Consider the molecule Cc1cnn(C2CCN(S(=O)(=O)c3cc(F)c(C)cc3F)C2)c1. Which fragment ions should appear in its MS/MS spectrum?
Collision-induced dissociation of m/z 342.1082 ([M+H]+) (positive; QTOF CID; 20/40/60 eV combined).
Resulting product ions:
{"mzs": [68.050, 83.061, 95.030, 101.020, 107.030, 115.036, 127.036, 143.031, 155.042, 190.998, 214.065, 260.056, 342.110], "intensities": [3, 9, 3, 8, 6, 9, 54, 20, 8, 36, 3, 13, 100], "assignment": ["C4H6N+", "C4H7N2+", "C6H4F+", "", "C7H4F+", "C6H5F2+", "C7H5F2+", "", "", "C7H5F2O2S+", "C8H12N3O2S+", "C11H12F2NO2S+", "C15H18F2N3O2S+"]}
CCS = 173.7
